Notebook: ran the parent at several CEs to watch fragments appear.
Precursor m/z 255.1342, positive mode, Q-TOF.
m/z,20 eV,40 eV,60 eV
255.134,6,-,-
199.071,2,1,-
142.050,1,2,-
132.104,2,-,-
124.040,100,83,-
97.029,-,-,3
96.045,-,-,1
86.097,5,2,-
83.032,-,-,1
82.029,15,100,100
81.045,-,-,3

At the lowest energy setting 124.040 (C6H6NO2+) is the base peak; at the highest, 82.029 (C4H4NO+) is.
In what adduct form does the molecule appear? [M+H]+
Interpreted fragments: 124.040 C6H6NO2+; 82.029 C4H4NO+
Predicted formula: C12H18N2O4
Proposed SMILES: CCC(C)N(CC(=O)O)C(=O)c1c(C)noc1C
Best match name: 2-[N-(butan-2-yl)-1-(3,5-dimethyl-1,2-oxazol-4-yl)formamido]acetic acid
